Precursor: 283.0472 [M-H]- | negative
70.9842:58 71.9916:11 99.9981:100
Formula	C11H10F2N4OS
Smiles	O=C(NCCc1cc(F)cc(F)c1)Nc1cnns1
Instrument	Bruker timsTOF Pro 2
Collision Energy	40 eV
Ccs	161.8
